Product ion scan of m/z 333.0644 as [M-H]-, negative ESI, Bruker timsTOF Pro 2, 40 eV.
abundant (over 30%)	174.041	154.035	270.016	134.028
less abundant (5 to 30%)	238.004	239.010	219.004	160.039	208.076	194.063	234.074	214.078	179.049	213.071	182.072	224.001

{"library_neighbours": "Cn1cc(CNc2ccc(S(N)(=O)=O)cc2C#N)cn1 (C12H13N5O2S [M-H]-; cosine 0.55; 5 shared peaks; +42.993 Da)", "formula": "C12H13F3N4O2S", "name": "4-{[(1-methyl-1H-pyrazol-4-yl)methyl]amino}-3-(trifluoromethyl)benzene-1-sulfonamide", "smiles": "Cn1cc(CNc2ccc(S(N)(=O)=O)cc2C(F)(F)F)cn1"}
